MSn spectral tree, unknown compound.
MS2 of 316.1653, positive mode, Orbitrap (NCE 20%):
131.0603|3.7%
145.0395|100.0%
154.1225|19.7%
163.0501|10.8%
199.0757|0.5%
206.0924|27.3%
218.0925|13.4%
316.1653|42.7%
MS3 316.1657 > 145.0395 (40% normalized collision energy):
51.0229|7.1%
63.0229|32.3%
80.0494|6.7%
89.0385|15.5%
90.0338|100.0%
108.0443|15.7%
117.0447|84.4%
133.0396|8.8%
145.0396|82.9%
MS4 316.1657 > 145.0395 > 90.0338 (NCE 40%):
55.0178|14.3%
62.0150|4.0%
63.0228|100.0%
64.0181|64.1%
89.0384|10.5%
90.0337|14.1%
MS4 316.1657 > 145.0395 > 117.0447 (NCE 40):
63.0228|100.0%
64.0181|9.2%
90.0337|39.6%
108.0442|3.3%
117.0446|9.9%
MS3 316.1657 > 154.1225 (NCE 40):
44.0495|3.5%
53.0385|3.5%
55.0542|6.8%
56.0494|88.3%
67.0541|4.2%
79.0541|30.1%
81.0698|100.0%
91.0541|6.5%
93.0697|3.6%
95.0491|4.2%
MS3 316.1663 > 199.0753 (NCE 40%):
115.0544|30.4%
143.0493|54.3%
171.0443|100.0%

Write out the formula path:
C17H22N3O3+ -(C9H17NO2)-> C8H5N2O+ -(C2HNO)-> C6H4N+
C17H22N3O3+ -(C9H17NO2)-> C8H5N2O+ -(CO)-> C7H5N2+
C17H22N3O3+ -(C8H6N2O2)-> C9H16NO+
ADDUCT	[M+H]+
FORMULA	C17H21N3O3
SMILES	O=C(c1ccc2cccnn12)N1CCOC2(CCOCC2)CC1
